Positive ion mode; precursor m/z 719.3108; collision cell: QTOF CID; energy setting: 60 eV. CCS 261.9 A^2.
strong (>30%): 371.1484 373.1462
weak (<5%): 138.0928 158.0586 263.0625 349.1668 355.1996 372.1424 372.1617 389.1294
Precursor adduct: [2M+Na]+. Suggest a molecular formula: C19H25ClN2O2. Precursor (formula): C38H50Cl2N4NaO4+. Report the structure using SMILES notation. O=C(NCC1(c2cccc(Cl)c2)CC1)N1CCC2(CCOCC2)C1.
